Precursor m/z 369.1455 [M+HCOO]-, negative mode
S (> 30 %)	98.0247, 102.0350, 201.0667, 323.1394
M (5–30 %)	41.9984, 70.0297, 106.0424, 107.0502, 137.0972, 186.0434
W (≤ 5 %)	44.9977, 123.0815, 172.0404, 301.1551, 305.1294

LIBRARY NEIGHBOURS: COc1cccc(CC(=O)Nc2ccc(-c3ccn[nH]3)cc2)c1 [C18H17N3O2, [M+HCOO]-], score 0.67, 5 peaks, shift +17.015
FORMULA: C19H20N2O3
SMILES: COc1ccc(CC(C)(O)CNC(=O)c2cccc(C#N)c2)cc1
INSTRUMENT: Orbitrap ID-X, MSn scans merged into one pseudo-MS2
COLLISION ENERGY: NCE 15/20/40/60 merged
